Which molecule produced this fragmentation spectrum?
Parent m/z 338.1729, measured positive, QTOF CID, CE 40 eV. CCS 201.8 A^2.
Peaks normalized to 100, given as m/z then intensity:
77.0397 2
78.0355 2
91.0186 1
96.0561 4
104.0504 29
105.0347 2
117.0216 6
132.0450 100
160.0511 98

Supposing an [M+H]+ ion, M works out to 338.1729 - 1.0073 = 337.1656 Da.
Mass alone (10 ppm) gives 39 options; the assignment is C17H19N7O, error +1.5 ppm, RDBE 12.
Proposed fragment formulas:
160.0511 C8H6N3O+, loss of C9H14N4
96.0561 C4H6N3+, loss of C13H14N4O
Explained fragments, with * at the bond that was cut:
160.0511 *C(=O)c1ccc2c(c1)nnn2C
96.0561 *Nc1cccnn1
The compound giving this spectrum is N-[1-(1-methyl-1H-1,2,3-benzotriazole-5-carbonyl)piperidin-4-yl]pyridazin-3-amine, C17H19N7O, SMILES Cn1nnc2cc(C(=O)N3CCC(Nc4cccnn4)CC3)ccc21.
